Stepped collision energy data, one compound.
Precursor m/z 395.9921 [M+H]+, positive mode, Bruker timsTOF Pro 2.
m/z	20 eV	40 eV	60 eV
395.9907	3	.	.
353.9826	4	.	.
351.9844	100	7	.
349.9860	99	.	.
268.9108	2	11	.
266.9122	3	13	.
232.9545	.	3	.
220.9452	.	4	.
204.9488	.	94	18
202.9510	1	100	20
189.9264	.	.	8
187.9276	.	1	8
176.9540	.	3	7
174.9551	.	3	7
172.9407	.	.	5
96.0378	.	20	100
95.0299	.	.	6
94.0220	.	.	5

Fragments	349.9860 C12H14BrFNO3S+; 266.9122 C7H5BrFO3S+; 202.9510 C7H5BrFO+; 96.0378 C6H5F+
Formula	C13H15BrFNO5S
Smiles	S(=O)(=O)(c1c(Br)ccc(OC)c1F)N1C(C)CCC1C(=O)O
